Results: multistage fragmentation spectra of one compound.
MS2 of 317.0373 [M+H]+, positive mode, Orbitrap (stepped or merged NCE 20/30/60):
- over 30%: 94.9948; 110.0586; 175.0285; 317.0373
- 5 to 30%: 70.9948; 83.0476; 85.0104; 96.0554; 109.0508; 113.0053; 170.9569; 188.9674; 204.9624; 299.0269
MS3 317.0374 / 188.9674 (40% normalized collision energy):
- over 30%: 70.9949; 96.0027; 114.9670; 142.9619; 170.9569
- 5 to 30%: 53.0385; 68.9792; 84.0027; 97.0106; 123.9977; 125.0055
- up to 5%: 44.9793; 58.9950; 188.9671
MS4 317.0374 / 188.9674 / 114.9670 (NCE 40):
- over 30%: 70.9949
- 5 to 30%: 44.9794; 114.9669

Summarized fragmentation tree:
C10H13N4O4S2+, minus C4H8N4O gives C6H5O3S2+, minus C2H2O3 gives C4H3S2+
Molecular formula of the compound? C10H12N4O4S2. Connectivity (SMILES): c1(C)cc(S(=O)(=O)NCCc2ncn[nH]2)sc1C(=O)O.
